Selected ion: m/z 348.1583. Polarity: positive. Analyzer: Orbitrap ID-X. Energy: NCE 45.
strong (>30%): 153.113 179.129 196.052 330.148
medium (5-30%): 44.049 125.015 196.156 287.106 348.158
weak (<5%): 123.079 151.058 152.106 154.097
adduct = [M+H]+
neutral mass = 347.1513
neutral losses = H2O (water) to 330.148
diagnostic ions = 125.015 = chlorobenzyl
formula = C17H22ClN5O
smiles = Cc1cc(N(C)C)nc(NCCNC(=O)Cc2ccc(Cl)cc2)n1
